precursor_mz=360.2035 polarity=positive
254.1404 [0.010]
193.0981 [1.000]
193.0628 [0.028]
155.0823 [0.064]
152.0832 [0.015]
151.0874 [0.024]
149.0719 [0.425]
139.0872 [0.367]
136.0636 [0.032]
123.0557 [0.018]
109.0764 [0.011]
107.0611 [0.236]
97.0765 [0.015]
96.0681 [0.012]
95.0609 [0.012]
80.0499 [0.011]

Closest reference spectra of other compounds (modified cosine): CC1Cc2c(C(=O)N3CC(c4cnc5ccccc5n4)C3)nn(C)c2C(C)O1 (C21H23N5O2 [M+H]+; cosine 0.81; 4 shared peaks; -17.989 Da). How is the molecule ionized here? [M+H]+. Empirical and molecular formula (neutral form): C18H25N5O3. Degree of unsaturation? 9. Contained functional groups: amide; methoxy; imidazole; pyrazole. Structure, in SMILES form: COC1(c2nccn2C)CN(C(=O)c2nn(C)c3c2CC(C)OC3C)C1. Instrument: Bruker timsTOF Pro 2. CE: 40 eV. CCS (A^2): 188.1.
